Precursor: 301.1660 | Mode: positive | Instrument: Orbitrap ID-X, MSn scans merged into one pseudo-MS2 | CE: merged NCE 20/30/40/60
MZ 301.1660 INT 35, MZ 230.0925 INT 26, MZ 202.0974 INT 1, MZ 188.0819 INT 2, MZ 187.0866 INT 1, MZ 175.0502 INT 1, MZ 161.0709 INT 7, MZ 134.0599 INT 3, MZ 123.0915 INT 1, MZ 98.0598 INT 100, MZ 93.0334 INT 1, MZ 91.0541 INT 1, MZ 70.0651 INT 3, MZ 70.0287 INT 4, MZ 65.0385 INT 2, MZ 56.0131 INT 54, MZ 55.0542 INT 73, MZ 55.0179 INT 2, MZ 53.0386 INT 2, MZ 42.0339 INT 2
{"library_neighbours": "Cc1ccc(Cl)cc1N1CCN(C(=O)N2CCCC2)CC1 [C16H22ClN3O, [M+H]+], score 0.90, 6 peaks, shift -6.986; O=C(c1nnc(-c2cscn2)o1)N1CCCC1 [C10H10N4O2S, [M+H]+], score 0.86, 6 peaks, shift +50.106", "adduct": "[M+H]+", "neutral_mass": "300.1586", "candidate_formulas": "C16H20N4O2 (+0.3 ppm), C8H24N6O4S (+2.5 ppm), C10H26Cl2N6 (-2.9 ppm), C11H21ClN8 (+3.2 ppm); 13 CHNOPSFCl formulas within 5 ppm", "formula": "C16H20N4O2", "smiles": "O=C(N1CCCC1)N1CCN(c2nc3ccccc3o2)CC1"}
